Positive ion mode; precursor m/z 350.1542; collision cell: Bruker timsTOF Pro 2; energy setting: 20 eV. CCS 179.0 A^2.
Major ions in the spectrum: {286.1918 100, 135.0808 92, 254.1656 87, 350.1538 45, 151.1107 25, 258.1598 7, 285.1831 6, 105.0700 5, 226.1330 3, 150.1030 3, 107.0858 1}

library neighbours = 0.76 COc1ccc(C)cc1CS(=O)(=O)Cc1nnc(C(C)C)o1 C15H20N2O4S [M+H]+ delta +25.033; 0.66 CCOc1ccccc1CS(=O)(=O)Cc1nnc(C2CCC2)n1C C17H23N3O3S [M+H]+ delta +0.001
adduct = [M+H]+
formula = C17H23N3O3S
fragments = 150.1030 C8H12N3+, 135.0808 C9H11O+, 105.0700 C8H9+
groups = sulfone; methoxy; benzene ring
smiles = COc1ccc(C)cc1CS(=O)(=O)Cc1nnc(C2CCC2)n1C
